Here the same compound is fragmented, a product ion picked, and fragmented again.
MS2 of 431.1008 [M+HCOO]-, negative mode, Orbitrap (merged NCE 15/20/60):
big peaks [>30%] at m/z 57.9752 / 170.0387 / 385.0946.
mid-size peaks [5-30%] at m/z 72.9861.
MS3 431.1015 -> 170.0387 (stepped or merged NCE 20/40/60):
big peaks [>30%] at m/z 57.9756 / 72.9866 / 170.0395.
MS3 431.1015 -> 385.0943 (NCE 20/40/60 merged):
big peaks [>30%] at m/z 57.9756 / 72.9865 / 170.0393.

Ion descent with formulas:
C17H18F3N4O4S- -(CH2O2)-> C16H16F3N4O2S-
1. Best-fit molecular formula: C16H17F3N4O2S
2. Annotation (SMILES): CC(NC(=O)Nc1nnc(C2CCCO2)s1)c1cccc(C(F)(F)F)c1
3. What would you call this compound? 3-[5-(oxolan-2-yl)-1,3,4-thiadiazol-2-yl]-1-{1-[3-(trifluoromethyl)phenyl]ethyl}urea
